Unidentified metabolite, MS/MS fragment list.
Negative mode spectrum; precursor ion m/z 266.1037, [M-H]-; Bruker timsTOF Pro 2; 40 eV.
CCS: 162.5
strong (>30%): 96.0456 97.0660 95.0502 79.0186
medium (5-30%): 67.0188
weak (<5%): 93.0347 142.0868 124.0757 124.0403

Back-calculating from [M-H]-, 266.1037 + 1.0073 yields a neutral mass of 267.1110 Da.
Within 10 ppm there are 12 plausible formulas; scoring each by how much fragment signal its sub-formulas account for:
C9H13F4N5 +1.0 ppm, 100%
C13H17NO5 +1.1 ppm, 100%
C14H13N5O -3.9 ppm, 100%
Coverage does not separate C13H17NO5 from C9H13F4N5; the formula is C13H17NO5 (+1.1 ppm, RDBE 6).
Can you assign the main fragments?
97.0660 C6H9O-, loss of C7H7NO4
96.0456 C5H6NO-, loss of C8H10O4
95.0502 C6H7O-, loss of C7H9NO4
79.0186 C5H3O-, loss of C8H13NO4
67.0188 C4H3O-, loss of C9H13NO4
Bond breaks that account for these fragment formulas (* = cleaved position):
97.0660 *C1(O)CCCCC1
96.0456 *NCc1ccoc1*
79.0186 *Cc1ccoc1*
67.0188 *c1ccoc1*
The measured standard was 3-{[(1-hydroxycyclohexyl)formamido]methyl}furan-2-carboxylic acid (C13H17NO5), SMILES O=C(O)c1occc1CNC(=O)C1(O)CCCCC1.
